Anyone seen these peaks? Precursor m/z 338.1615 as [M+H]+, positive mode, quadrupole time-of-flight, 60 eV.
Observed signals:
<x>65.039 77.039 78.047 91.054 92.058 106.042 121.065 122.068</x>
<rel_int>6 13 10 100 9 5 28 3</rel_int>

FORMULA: C18H19N5O2
GROUPS: methoxy, urea, benzene ring
SMILES: COc1cccc(CNC(=O)Nc2ncn(Cc3ccccc3)n2)c1
NAME: 3-(1-benzyl-1H-1,2,4-triazol-3-yl)-1-[(3-methoxyphenyl)methyl]urea
